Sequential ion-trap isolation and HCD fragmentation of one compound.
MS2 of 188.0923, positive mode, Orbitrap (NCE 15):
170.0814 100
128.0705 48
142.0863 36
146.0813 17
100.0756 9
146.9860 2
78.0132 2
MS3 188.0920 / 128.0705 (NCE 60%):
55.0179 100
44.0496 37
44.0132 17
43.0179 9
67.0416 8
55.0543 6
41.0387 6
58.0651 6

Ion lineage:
C8H14NO4+, minus C2H4O2 gives C6H10NO2+
1. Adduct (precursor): [M+H]+
2. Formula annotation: C8H13NO4
3. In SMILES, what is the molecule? CC(=O)NC(C)C(=O)CCC(=O)O
4. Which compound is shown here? Alaremycin 2
